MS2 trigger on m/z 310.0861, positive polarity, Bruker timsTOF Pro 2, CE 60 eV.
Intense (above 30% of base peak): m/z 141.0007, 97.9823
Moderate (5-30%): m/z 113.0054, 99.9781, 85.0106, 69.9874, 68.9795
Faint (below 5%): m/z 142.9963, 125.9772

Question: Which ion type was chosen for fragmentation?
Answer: [M+H]+
Question: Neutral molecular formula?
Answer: C13H15N3O4S
Question: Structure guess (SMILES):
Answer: COc1csc(C(=O)N2CCOCC2c2nnc(C)o2)c1
